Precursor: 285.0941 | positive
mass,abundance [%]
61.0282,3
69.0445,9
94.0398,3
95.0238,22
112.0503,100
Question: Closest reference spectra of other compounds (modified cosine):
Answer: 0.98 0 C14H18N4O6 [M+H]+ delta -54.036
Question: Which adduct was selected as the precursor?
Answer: [M+H]+
Question: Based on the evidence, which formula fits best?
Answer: C9H12N6O5
Question: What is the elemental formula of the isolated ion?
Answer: C9H13N6O5+
Question: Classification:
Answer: Carbohydrates and carbohydrate conjugates
Question: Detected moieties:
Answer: alcohol; pyrimidine
Question: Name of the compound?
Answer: 4'-Azidocytidine
Question: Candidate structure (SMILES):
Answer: [N-]=[N+]=NC1(CO)OC(n2ccc(N)nc2=O)C(O)C1O
Question: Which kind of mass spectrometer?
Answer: Orbitrap ID-X
Question: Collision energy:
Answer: 60% (normalized)
